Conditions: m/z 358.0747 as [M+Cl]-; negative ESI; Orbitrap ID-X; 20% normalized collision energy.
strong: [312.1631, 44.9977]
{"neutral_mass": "323.1052", "precursor_ion": "C13H17ClN5O3S-", "formula": "C13H17N5O3S", "rdbe": "8", "groups": "alcohol; sulfonamide; benzene ring; pyrrolidine", "smiles": "Cn1nnnc1-c1cccc(S(=O)(=O)N2CCC(CO)C2)c1"}
